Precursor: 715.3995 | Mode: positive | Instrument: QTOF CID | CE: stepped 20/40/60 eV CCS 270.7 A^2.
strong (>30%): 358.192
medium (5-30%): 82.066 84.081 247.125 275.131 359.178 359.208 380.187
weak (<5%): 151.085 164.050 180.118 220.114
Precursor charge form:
[2M+H]+
Molecule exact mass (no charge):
357.1965
Which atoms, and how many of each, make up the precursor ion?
C38H49F2N10O2+
Can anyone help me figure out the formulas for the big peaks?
275.131 C14H16FN4O+, 84.081 C5H10N+, 82.066 C5H8N+
Deduce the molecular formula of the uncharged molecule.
C19H24FN5O
Structure, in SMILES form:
CC1CCN(C(=O)c2cn(C3CCNCC3)nn2)C1c1cccc(F)c1
Compound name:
4-{4-[2-(3-fluorophenyl)-3-methylpyrrolidine-1-carbonyl]-1H-1,2,3-triazol-1-yl}piperidine
